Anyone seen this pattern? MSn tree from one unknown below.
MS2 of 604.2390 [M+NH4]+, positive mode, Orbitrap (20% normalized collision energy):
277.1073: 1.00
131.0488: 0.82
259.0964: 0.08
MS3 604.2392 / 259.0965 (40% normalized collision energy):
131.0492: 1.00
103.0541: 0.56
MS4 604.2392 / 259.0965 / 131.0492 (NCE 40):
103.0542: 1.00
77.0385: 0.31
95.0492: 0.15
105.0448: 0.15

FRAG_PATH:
C30H38NO12+, minus C15H23NO8 gives C15H15O4+, minus C6H8O3 gives C9H7O+
FORMULA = C30H34O12
CLASS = Cinnamic acid esters
SMILES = c1cccc(C=CC(=O)OC2C(O)C(C)OC(OCC3OC(OC(=O)C=Cc4ccccc4)C(O)C(O)C3O)C2O)c1
